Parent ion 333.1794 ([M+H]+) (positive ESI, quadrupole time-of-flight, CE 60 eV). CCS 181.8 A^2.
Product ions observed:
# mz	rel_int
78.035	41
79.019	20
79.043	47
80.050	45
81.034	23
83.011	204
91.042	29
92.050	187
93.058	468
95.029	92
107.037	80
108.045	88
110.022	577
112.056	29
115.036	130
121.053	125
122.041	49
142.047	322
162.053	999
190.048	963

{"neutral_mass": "332.1712", "precursor_ion": "C16H24F3N2O2+", "fragments": "190.048 C8H7F3NO+; 162.053 C7H7F3N+; 142.047 C7H6F2N+; 121.053 C7H7NO+; 108.045 C6H6NO+; 93.058 C6H7N+; 92.050 C6H6N+; 83.011 C2H2F3+", "formula": "C16H23F3N2O2", "rdbe": "5", "groups": "secondary amine, pyridine, trifluoromethyl", "smiles": "CC1(C)CC(NCc2ccc(OCC(F)(F)F)nc2)C(C)(C)O1"}
